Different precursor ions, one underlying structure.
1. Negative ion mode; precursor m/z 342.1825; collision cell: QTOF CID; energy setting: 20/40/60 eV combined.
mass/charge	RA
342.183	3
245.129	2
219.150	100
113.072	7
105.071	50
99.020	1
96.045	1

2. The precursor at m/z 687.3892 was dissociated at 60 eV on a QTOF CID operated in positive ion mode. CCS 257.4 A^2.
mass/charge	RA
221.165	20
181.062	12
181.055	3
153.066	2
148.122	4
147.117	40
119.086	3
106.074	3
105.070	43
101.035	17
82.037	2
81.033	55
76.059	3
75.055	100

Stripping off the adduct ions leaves 343.1898 from 342.1825 as [M-H]-; 343.1910 from 687.3892 as [2M+H]+.
Formula: C19H25N3O3
Fragments: from the [M-H]- precursor, 219.150 C13H19N2O-, 113.072 C5H9N2O-, 105.071 C8H9-
Smiles: c1(CC(C)(C)NC(=O)CNC(=O)NCc2ccco2)ccccc1C
